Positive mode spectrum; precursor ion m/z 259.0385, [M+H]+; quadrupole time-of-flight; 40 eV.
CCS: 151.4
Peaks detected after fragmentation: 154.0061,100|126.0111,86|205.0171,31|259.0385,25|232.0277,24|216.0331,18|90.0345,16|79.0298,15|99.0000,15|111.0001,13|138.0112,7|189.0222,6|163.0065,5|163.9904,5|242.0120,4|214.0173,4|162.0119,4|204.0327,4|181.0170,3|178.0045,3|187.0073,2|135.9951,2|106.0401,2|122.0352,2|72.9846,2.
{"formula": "C12H7ClN4O", "smiles": "O=c1[nH]c(-c2ccncn2)nc2ccc(Cl)cc12", "name": "6-chloro-2-(pyrimidin-4-yl)-3,4-dihydroquinazolin-4-one"}
